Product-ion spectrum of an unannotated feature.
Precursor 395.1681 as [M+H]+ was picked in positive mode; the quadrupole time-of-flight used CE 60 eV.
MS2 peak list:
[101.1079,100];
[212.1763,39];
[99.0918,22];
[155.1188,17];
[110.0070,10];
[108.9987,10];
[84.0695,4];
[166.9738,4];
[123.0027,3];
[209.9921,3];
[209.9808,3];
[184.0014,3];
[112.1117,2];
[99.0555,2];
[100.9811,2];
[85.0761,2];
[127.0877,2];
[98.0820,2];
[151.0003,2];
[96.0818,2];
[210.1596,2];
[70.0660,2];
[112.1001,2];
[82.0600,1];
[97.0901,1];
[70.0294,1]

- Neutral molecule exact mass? 394.1610
- Which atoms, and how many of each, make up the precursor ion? C17H27N6OS2+
- Fragment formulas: 212.1763 C11H22N3O+; 155.1188 C8H15N2O+; 101.1079 C5H13N2+; 99.0918 C5H11N2+; 84.0695 C4H8N2+
- Best-fit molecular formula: C17H26N6OS2
- Structural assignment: CC(C)C(CNC(=O)Nc1nnc(-c2ccsc2)s1)N1CCN(C)CC1
